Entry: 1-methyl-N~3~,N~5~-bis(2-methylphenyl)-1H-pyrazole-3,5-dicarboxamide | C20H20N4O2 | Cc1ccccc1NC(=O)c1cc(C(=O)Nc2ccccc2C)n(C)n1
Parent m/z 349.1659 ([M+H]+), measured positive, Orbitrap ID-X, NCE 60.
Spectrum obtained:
[53.038,0.02]
[54.034,0.11]
[109.039,1.00]
[127.050,0.46]
[242.092,0.10]
